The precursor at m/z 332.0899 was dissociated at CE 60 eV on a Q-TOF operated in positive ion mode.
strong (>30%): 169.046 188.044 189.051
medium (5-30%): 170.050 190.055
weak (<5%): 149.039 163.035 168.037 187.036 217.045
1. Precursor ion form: [M+H-NH3]+
2. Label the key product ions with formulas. 189.051 C12H7F2+; 188.044 C12H6F2+
3. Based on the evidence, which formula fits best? C18H15F3N2O2
4. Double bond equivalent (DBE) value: 11
5. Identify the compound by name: (2S,4R)-1-{2',6'-difluoro-[1,1'-biphenyl]-3-carbonyl}-4-fluoropyrrolidine-2-carboxamide
6. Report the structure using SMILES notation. c1c(C(=O)N2CC(F)CC2C(N)=O)cccc1-c1c(F)cccc1F
